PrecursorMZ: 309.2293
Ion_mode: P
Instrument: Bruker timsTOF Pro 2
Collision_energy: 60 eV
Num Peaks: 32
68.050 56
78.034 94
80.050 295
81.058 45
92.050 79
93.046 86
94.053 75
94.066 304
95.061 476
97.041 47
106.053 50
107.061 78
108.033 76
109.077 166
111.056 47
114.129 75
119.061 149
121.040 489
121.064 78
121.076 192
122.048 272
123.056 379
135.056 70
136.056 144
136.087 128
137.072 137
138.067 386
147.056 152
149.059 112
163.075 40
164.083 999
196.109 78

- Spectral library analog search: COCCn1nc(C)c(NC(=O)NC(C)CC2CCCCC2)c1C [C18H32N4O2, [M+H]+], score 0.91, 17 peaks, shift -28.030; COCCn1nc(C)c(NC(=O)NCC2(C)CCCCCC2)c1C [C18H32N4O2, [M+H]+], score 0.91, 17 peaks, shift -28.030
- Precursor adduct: [M+H]+
- Which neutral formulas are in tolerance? C16H28N4O2 (+2.6 ppm), C14H33N2O3P (-2.8 ppm), C15H33ClN2O2 (-3.3 ppm), C15H32O6 (+6.9 ppm), C13H32N4O2S (-8.4 ppm); 10 CHNOPSFCl formulas within 10 ppm
- Neutral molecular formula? C16H28N4O2
- Give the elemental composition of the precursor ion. C16H29N4O2+
- Which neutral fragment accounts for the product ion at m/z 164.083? C8H19NO
- Structure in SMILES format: COCCn1nc(C)c(NC(=O)N2CC(C)CC(C)C2)c1C
